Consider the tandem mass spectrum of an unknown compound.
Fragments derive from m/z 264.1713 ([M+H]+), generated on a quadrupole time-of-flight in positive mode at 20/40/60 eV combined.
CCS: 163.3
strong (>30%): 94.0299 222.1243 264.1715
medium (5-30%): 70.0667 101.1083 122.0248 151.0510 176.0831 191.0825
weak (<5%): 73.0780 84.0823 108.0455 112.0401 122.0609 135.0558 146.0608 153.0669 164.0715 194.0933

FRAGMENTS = 222.1243 C11H16N3O2+; 191.0825 C10H11N2O2+; 176.0831 C9H10N3O+; 101.1083 C5H13N2+; 94.0299 C5H4NO+
NEUTRAL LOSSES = C3H6 (propene) to 222.1243
DIAGNOSTIC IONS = 70.0667 = pyrrolinium (proline/pyrrolidine immonium)
FORMULA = C14H21N3O2
GROUPS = amide; secondary amine; pyridine; pyrrolidine
NAME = N-methyl-3-(propan-2-yloxy)-N-(pyrrolidin-3-yl)pyridine-2-carboxamide
SMILES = CC(C)Oc1cccnc1C(=O)N(C)C1CCNC1
